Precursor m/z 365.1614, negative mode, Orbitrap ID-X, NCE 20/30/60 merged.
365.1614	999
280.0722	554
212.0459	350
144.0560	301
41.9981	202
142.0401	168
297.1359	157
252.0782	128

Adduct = [M-H]-
Neutral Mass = 366.1692
Formula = C20H22N4O3
Fragments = 280.0722 C15H10N3O3-, 212.0459 C11H6N3O2-, 144.0560 C8H6N3-
Diagnostic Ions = 41.9981 = cyanate
Smiles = O=C(NCc1nc2ccccc2n1CC(=O)N1CCCCC1)c1ccco1
